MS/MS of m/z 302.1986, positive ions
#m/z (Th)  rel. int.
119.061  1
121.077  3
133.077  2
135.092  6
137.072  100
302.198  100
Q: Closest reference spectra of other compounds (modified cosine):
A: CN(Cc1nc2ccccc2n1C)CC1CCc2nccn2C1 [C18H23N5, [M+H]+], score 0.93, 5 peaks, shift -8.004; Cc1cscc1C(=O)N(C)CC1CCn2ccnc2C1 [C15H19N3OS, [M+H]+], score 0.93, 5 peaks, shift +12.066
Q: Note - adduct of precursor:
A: [M+H]+
Q: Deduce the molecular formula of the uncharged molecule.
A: C16H23N5O
Q: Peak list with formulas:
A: 137.072 C7H9N2O+, 135.092 C8H11N2+
Q: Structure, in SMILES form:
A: Cc1nn(C)c(C)c1C(=O)N(C)CC1CCc2nccn2C1
Q: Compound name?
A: N-({5H,6H,7H,8H-imidazo[1,2-a]pyridin-6-yl}methyl)-N,1,3,5-tetramethyl-1H-pyrazole-4-carboxamide
Q: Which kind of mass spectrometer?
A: Bruker timsTOF Pro 2
Q: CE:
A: stepped 20/40/60 eV
Q: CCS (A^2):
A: 174.1
